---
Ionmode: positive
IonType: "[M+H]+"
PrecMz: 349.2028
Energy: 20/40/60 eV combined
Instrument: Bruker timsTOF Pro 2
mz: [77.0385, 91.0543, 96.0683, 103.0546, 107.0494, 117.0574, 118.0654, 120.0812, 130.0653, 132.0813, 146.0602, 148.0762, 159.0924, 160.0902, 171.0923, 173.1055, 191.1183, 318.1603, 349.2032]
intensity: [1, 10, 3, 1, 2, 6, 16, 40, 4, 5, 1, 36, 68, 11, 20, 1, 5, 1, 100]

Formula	C21H24N4O
Groups	amide, tertiary amine, benzene ring, imidazole
Smiles	CNC(=O)c1ccc(CN(C)Cc2cnc(C)n2-c2ccccc2)cc1
